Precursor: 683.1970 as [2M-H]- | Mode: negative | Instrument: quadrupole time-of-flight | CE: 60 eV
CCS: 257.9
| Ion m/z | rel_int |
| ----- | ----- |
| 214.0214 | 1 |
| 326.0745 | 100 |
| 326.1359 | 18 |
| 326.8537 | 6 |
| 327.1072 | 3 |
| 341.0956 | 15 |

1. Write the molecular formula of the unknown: C18H18N2O3S
